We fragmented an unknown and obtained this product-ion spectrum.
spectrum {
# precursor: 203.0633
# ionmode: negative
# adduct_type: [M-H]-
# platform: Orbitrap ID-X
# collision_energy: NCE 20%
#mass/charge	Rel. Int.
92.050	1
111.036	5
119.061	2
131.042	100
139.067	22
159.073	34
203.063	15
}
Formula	C8H10F2N2O2
Groups	carboxylic acid, pyrazole
Smiles	FC(F)c1cc(C)n(C(C)C(=O)O)n1
